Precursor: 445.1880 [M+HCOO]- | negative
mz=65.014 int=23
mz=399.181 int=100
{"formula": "C24H24N4O2", "neutral_losses": "CH2O2 (formic acid from the adduct) to 399.181", "groups": "alcohol, nitrile, benzene ring, pyrazole", "name": "SHIN1", "smiles": "Cc1[nH]nc2c1C(c1cc(CO)cc(-c3ccccc3)c1)(C(C)C)C(C#N)=C(N)O2", "instrument": "Orbitrap ID-X", "collision_energy": "20% (normalized)"}
